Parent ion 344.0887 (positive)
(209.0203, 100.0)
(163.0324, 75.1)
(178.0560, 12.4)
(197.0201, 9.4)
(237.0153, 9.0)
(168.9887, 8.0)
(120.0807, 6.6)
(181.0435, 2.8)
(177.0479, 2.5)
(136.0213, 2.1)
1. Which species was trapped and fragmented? [M+H]+
2. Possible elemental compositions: C17H17N3OS2 (+0.3 ppm), C9H10F5N7O2 (-0.6 ppm), C11H20Cl2FN5S (+4.0 ppm), C13H18Cl2F3N3 (-4.6 ppm); 43 CHNOPSFCl formulas within 5 ppm
3. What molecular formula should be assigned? C17H17N3OS2
4. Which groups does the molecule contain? amide; thioether; benzene ring; thiophene; pyrimidine
5. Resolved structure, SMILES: C(=O)(CSc1ncnc2sc(C)c(C)c12)Nc1ccccc1C
6. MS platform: Orbitrap ID-X
7. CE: NCE 60
